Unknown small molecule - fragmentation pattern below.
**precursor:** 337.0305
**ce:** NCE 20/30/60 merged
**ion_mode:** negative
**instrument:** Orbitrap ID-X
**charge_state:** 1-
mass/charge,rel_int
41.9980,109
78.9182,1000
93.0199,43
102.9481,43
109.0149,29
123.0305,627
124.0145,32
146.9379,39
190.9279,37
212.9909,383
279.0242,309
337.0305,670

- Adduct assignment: [M-H]-
- What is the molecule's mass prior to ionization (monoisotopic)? 338.0378
- Can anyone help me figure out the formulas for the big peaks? 212.9909 C9H10BrO-; 123.0305 C4H3N4O-; 78.9182 Br-
- Determine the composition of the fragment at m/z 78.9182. Br-
- Which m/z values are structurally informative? 78.9182 = bromide; 41.9980 = cyanate
- Which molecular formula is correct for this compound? C13H15BrN4O2
- SMILES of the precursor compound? CC(C)c1ccc(OCC(=O)Nc2ncn[nH]2)c(Br)c1
